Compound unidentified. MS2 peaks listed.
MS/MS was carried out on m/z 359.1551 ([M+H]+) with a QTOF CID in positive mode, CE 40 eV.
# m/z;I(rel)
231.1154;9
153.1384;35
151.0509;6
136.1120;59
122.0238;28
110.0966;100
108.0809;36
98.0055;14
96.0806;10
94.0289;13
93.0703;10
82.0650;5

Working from [M+H]+: M = 359.1551 - 1.0073 = 358.1478 Da.
Within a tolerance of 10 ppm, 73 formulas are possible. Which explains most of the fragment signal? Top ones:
C16H27N2O3PS -0.5 ppm, 100%
C15H23FN4O3S +0.9 ppm, 100%
C18H22N4O2S +4.1 ppm, 100%
C15H26N4O2S2 -5.3 ppm, 100%
Coverage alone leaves C18H22N4O2S and C15H26N4O2S2 tied. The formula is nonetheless C18H22N4O2S (+4.1 ppm, RDBE 10).
Fragment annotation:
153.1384 C9H17N2+, loss of C9H6N2O2S
136.1120 C9H14N+, loss of C9H9N3O2S
122.0238 C6H4NO2+, loss of C12H19N3S
110.0966 C7H12N+, loss of C11H11N3O2S
108.0809 C7H10N+, loss of C11H13N3O2S
98.0055 C4H4NS+, loss of C14H19N3O2
94.0289 C5H4NO+, loss of C13H19N3OS
Substructures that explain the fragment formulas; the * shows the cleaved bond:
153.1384 *CN(C)C1CC12CCN(*)CC2
122.0238 *C(=O)c1ncccc1O
110.0966 *C1CC12CCN(*)CC2
108.0809 *C1CC12CCN(*)CC2
Our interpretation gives 2-(1-{methyl[(1,3-thiazol-2-yl)methyl]amino}-6-azaspiro[2.5]octane-6-carbonyl)pyridin-3-ol (C18H22N4O2S): CN(Cc1nccs1)C1CC12CCN(C(=O)c1ncccc1O)CC2
